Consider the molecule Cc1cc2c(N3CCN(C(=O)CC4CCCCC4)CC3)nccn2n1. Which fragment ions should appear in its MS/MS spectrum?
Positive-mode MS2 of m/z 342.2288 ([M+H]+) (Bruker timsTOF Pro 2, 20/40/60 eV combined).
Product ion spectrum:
- (342.2294,100) C19H28N5O+
- (218.1405,80) C11H16N5+
- (175.0984,60) C9H11N4+
- (97.1014,18) C7H13+
- (201.1137,8) C11H13N4+
- (149.0833,5) C7H9N4+
- (134.0715,4) C7H8N3+
- (132.0564,3) C7H6N3+
- (70.0652,3) C4H8N+
- (147.0688,3)
- (173.0829,3) C9H9N4+
- (125.0967,2) C8H13O+
